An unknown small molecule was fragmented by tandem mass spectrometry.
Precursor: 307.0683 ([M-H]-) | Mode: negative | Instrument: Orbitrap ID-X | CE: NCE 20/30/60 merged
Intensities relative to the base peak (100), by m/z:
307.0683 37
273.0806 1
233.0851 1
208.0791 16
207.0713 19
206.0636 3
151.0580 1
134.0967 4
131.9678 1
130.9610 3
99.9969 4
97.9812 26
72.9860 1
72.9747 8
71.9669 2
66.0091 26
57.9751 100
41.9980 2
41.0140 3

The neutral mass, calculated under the [M-H]- assumption, is 307.0683 + 1.0073 = 308.0756 Da.
Within 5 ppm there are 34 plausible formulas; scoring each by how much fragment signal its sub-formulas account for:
C10H14F2N4O3S +0.4 ppm, 99%
C13H16N4OS2 -3.2 ppm, 99%
C13H13FN4O2S +4.1 ppm, 91%
Candidate C13H16N4OS2 preferred (-3.2 ppm, RDBE 8); candidates such as C10H14F2N4O3S achieve the same coverage only with more heteroatom kinds.
Candidate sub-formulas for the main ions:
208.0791 C11H14NOS-, loss of C2HN3S
134.0967 C9H12N-, loss of C4H3N3OS2
130.9610 C2HN3S2-, loss of C11H14NO
99.9969 C2H2N3S-, loss of C11H13NOS
97.9812 C2N3S-, loss of C11H15NOS
72.9747 C2HOS-, loss of C11H14N4S
57.9751 CNS-, loss of C12H15N3OS
These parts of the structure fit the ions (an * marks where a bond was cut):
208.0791 *SCC(=O)Nc1c(C)cccc1CC
134.0967 *Nc1c(C)cccc1CC
130.9610 *Sc1nnc(N)s1
99.9969 *c1nnc(N)s1
Taken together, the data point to CCc1cccc(C)c1NC(=O)CSc1nnc(N)s1 (C13H16N4OS2).
